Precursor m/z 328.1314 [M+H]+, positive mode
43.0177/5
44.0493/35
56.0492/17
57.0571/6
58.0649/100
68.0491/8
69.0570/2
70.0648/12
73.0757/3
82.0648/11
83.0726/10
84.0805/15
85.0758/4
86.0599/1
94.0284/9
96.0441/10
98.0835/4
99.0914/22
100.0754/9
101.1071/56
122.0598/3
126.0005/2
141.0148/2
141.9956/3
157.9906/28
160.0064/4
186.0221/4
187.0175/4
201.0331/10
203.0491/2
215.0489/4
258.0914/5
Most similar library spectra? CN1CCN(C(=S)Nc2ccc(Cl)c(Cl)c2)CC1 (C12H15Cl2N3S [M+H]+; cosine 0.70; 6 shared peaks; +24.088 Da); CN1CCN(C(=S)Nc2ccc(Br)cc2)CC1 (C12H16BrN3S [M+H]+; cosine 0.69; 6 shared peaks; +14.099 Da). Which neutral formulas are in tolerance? C15H22FN3S2 (+0.6 ppm), C14H21N3O4S (-3.5 ppm), C10H23ClN5O3P (+4.3 ppm); 25 CHNOPSFCl formulas within 5 ppm. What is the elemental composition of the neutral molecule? C14H21N3O4S. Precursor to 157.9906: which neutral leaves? C9H18N2O. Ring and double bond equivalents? 6. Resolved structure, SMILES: CCOc1ccncc1S(=O)(=O)N1CCCN(C(C)=O)CC1. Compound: 1-{4-[(4-ethoxypyridin-3-yl)sulfonyl]-1,4-diazepan-1-yl}ethan-1-one. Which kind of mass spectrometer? Orbitrap ID-X. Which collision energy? NCE 60.
